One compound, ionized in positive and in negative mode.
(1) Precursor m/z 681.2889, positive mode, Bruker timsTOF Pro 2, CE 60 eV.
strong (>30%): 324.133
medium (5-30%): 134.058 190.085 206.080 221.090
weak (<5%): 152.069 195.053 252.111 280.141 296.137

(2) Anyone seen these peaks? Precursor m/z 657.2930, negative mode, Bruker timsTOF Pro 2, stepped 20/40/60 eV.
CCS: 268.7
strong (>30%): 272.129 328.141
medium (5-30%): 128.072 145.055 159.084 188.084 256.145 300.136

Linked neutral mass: 329.1498 from 681.2889 as [2M+Na]+; 329.1501 from 657.2930 as [2M-H]-
Question: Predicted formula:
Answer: C16H19N5O3
Question: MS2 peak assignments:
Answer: from the [2M-H]- precursor, 328.141 C16H18N5O3-; 128.072 C6H10NO2-
Question: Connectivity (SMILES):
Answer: CC(C(=O)N1CCC(C)(C(=O)O)C1)n1nnc(-c2ccccc2)n1
Question: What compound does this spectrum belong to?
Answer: 3-methyl-1-[2-(5-phenyl-2H-1,2,3,4-tetrazol-2-yl)propanoyl]pyrrolidine-3-carboxylic acid
